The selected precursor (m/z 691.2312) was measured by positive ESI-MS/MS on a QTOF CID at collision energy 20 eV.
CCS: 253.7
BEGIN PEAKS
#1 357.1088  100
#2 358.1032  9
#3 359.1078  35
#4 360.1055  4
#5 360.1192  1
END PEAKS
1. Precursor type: [2M+Na]+
2. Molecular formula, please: C16H19ClN4O2
3. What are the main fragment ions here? 357.1088 C16H19ClN4NaO2+
4. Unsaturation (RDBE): 9
